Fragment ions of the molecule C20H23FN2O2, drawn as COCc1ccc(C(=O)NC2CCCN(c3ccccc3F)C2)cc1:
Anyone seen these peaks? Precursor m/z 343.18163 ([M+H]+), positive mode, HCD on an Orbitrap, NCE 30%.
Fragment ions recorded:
149.05979 45 C9H9O2+
178.10288 100 C11H13FN+
232.13375 18 C14H18NO2+
343.18216 6 C20H24FN2O2+
